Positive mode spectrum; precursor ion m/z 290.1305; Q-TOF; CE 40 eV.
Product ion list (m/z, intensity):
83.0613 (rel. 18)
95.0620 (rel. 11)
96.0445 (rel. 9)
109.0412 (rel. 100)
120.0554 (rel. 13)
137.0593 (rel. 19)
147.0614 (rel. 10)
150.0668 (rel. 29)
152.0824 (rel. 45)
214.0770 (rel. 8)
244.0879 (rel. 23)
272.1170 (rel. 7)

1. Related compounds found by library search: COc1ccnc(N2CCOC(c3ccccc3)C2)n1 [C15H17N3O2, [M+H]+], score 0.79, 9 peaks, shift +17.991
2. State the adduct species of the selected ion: [M+H]+
3. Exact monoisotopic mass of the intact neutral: 289.1227
4. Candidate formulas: C17H20ClNO (-0.4 ppm), C15H16FN3O2 (+2.0 ppm), C10H22F2NO4P (-7.7 ppm); 25 CHNOPSFCl formulas within 10 ppm
5. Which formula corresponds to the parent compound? C15H16FN3O2
6. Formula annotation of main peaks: 272.1170 C15H15FN3O+, 244.0879 C13H11FN3O+, 214.0770 C12H9FN3+, 147.0614 C10H8F+, 120.0554 C6H6N3+, 83.0613 C4H7N2+
7. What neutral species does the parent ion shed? H2O (water) to 272.1170
8. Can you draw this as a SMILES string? COc1ccnc(N2CCOC(c3ccc(F)cc3)C2)n1
9. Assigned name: 2-(4-fluorophenyl)-4-(4-methoxypyrimidin-2-yl)morpholine
